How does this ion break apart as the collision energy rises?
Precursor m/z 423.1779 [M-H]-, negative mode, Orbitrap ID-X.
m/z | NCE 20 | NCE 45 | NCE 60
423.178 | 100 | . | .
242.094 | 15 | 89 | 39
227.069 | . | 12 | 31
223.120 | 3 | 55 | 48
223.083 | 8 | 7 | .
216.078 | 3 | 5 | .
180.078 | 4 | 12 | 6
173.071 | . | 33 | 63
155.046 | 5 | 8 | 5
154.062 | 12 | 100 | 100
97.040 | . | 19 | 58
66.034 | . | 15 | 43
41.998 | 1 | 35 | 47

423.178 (C21H23N6O4-) dominates at low energy and 154.062 (C6H8N3O2-) at high energy.
- For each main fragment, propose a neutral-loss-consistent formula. 242.094 C13H12N3O2-; 223.120 C10H15N4O2-; 180.078 C8H10N3O2-; 154.062 C6H8N3O2-; 97.040 C4H5N2O-; 66.034 C4H4N-; 41.998 CNO-
- State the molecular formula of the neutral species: C21H24N6O4
- Resolved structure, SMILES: COc1ccccc1-c1cc(C(=O)N2CCN(c3cc(=O)n(C)c(=O)n3C)CC2)[nH]n1
